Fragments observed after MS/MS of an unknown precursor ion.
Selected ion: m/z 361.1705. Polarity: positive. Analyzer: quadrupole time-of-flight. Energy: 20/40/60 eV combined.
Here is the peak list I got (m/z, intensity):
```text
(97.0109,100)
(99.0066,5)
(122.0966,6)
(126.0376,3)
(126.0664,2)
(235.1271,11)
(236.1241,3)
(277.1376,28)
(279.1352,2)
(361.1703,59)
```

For [M+H]+ the neutral molecule weighs 361.1705 - 1.0073 = 360.1632.
73 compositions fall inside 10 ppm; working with C18H24N4O2S (+3.4 ppm; RDBE 9).
Here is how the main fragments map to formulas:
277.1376 C15H21N2OS+, loss of C3H4N2O
235.1271 C13H19N2S+, loss of C5H6N2O2
122.0966 C8H12N+, loss of C10H13N3O2S
97.0109 C5H5S+, loss of C13H20N4O2
Substructure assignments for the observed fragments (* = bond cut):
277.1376 *CN1CCC2(CC1)CC2N(Cc1ccsc1)C(C)=O
235.1271 *CN1CCC2(CC1)CC2N(*)Cc1ccsc1
122.0966 *CN1CCC2(CC1)CC2*
97.0109 *Cc1ccsc1
Answer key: N-{6-[(5-methyl-1,2,4-oxadiazol-3-yl)methyl]-6-azaspiro[2.5]octan-1-yl}-N-[(thiophen-3-yl)methyl]acetamide (C18H24N4O2S); SMILES CC(=O)N(Cc1ccsc1)C1CC12CCN(Cc1noc(C)n1)CC2
